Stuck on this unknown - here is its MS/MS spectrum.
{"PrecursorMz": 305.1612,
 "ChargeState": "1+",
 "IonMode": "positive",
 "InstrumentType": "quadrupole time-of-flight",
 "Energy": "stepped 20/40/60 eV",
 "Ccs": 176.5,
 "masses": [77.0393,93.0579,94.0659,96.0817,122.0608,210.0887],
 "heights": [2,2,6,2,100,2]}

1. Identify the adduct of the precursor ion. [M+H]+
2. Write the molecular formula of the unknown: C15H20N4O3
3. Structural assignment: O1CCCC(c2nnc(CNC(=O)c3c(C)ccn3C)o2)C1
